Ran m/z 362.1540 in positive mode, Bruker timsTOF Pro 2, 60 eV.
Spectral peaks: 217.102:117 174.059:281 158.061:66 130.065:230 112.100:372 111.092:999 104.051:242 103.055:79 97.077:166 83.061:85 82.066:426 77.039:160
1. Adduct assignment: [M+H]+
2. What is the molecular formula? C18H23N3O3S
3. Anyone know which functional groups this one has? tertiary amine; sulfonamide; benzene ring
4. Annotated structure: O=S(=O)(C1CC1)N1CCCN(Cc2cc(-c3ccccc3)no2)CC1
5. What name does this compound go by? 1-(cyclopropanesulfonyl)-4-[(3-phenyl-1,2-oxazol-5-yl)methyl]-1,4-diazepane
